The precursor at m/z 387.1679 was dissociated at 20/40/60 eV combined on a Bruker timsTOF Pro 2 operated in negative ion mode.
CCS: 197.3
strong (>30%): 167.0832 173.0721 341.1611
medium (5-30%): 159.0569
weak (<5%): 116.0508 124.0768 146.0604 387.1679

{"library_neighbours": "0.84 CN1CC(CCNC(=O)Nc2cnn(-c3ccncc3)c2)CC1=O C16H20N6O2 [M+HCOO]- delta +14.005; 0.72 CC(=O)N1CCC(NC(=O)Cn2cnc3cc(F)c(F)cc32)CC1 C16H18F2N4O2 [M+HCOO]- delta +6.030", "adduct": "[M+HCOO]-", "formula": "C18H22N4O3", "fragments": "341.1611 C18H21N4O3-; 173.0721 C10H9N2O-; 167.0832 C8H11N2O2-; 159.0569 C9H7N2O-", "smiles": "C(C(=O)N1CCCCC1CC(N)=O)n1cnc2c(C)cccc2c1=O"}
